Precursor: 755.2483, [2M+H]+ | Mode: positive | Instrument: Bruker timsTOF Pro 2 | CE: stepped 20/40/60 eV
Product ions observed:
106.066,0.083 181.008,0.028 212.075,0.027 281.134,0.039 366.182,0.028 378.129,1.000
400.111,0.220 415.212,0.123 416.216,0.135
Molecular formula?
C21H19N3O2S
Label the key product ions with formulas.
106.066 C7H8N+
Please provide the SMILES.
O=S(=O)(c1c[nH]c2ncccc12)N(CCc1ccccc1)c1ccccc1
